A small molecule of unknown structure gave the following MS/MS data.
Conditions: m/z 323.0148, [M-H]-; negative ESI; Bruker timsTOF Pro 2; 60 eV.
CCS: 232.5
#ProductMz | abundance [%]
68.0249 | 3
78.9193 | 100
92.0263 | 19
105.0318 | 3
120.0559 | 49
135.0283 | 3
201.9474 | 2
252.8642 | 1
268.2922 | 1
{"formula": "C12H13BrN4O2", "smiles": "Cc1cc(Br)oc1C(=O)NC1(c2nnc[nH]2)CCC1"}
